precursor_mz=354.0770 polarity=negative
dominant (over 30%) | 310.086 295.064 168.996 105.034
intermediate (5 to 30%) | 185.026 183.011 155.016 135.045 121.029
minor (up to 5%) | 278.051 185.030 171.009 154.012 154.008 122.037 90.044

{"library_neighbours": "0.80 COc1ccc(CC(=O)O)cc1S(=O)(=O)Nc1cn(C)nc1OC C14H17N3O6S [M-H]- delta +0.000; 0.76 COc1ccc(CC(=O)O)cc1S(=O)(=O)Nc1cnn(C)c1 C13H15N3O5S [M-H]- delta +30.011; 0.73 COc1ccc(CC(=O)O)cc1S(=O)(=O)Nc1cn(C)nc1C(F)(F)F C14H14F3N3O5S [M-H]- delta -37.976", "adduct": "[M-H]-", "formula": "C14H17N3O6S", "groups": "carboxylic acid; methoxy; sulfonamide; benzene ring; pyrazole", "smiles": "COc1ccc(S(=O)(=O)Nc2cn(C)nc2OC)cc1CC(=O)O", "instrument": "Bruker timsTOF Pro 2", "collision_energy": "stepped 20/40/60 eV", "ccs": "274.8"}
